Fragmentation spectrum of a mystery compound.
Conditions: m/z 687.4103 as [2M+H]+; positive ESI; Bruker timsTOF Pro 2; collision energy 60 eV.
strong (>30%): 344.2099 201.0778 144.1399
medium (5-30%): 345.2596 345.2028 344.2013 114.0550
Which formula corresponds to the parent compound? C18H25N5O2
Suggested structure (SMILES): c1c(NC(=O)N2CCC(C(C)CO)CC2)cnn1Cc1ccccn1
